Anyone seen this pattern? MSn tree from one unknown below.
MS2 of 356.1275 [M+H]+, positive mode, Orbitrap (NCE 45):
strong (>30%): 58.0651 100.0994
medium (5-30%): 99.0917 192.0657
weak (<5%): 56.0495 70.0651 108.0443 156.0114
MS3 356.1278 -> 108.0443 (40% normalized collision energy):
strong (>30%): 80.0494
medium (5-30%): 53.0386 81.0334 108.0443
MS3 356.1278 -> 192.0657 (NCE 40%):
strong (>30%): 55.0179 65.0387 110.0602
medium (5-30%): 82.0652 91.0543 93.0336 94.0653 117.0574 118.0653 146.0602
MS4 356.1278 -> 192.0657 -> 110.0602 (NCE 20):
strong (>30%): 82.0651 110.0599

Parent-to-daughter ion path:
C15H22N3O5S+ -(C5H12N2O2S)-> C10H10NO3+
1. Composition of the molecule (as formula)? C15H21N3O5S
2. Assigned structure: CN1CCN(S(=O)(=O)c2ccc(NC(=O)CCC(=O)O)cc2)CC1
